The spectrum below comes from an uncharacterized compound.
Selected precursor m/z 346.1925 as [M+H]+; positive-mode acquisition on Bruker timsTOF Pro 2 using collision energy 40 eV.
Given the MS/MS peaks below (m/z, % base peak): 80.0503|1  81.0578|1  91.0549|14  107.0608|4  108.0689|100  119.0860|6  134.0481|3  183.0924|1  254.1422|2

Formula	C22H23N3O
Smiles	CCC(C(=O)Nc1ccc(NCc2ccccn2)cc1)c1ccccc1
